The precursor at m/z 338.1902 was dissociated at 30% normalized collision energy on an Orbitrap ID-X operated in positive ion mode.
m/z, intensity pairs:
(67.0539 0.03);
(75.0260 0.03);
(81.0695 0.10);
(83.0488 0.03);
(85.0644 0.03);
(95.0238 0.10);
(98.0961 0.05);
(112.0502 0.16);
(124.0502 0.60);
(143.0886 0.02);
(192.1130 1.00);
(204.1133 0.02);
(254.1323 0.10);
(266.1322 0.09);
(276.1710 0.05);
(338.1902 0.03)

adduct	[M+H]+
formula	C17H27N3O2S
smiles	CCSC1CCCCN(C(=O)c2ccn(C3CCOCC3)n2)C1
